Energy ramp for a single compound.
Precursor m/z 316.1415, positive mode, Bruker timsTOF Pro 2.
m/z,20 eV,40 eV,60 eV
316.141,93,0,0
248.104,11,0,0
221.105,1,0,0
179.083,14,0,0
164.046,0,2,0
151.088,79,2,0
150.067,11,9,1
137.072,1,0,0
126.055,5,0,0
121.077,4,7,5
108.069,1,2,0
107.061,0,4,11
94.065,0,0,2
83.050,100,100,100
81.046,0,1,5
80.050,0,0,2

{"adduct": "[M+H]+", "formula": "C15H17N5O3", "smiles": "Cc1noc(C)c1-c1noc(C2OCCC2Cn2cccn2)n1"}
